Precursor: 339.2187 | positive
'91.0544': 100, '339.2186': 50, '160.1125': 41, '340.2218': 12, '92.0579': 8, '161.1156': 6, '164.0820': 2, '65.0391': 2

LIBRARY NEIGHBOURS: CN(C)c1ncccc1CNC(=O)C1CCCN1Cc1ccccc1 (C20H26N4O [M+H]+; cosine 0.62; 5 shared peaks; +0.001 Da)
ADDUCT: [M+H]+
FORMULA: C20H26N4O
FRAGMENTS: 160.1125 C11H14N+, 91.0544 C7H7+
DIAGNOSTIC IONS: 91.0544 = benzyl/tropylium
GROUPS: amide, tertiary amine, benzene ring, pyrrolidine, pyrimidine
SMILES: CC(C)(C)c1ncc(NC(=O)C2CCCN2Cc2ccccc2)cn1
INSTRUMENT: Bruker timsTOF Pro 2
COLLISION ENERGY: 20/40/60 eV combined
CCS: 194.5
